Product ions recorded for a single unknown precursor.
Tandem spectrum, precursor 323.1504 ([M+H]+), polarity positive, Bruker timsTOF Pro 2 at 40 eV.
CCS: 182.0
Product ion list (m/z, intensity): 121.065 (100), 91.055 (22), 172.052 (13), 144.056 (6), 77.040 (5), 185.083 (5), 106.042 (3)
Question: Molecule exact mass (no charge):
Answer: 322.1430
Question: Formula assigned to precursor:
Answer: C18H19N4O2+
Question: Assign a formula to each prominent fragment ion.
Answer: 172.052 C9H6N3O+; 144.056 C8H6N3+; 121.065 C8H9O+; 91.055 C7H7+; 77.040 C6H5+
Question: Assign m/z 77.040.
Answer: C6H5+
Question: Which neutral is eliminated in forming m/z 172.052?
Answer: C9H13NO
Question: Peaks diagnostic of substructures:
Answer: 91.055 = benzyl/tropylium, 77.040 = phenyl
Question: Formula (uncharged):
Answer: C18H18N4O2
Question: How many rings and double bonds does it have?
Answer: 12
Question: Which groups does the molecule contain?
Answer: amide; methoxy; benzene ring
Question: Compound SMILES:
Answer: COc1cccc(CN(C)C(=O)c2ccc(-c3ncn[nH]3)cc2)c1
